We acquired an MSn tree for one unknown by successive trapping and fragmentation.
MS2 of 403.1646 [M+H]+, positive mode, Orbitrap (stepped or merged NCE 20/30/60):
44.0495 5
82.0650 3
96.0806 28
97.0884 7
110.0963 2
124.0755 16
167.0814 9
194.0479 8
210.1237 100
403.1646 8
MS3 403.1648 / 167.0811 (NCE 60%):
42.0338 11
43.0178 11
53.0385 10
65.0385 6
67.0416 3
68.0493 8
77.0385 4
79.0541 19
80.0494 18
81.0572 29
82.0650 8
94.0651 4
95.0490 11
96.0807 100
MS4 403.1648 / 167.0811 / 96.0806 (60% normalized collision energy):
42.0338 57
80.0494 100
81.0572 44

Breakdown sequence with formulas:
C19H24ClN6O2+, minus C11H13ClN4 gives C8H11N2O2+, minus C2HNO2 gives C6H10N+
1. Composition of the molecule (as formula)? C19H23ClN6O2
2. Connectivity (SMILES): C(c1nnc(-c2ccc(Cl)cc2)n1C)N1CCC(C2(C)NC(=O)NC2=O)CC1
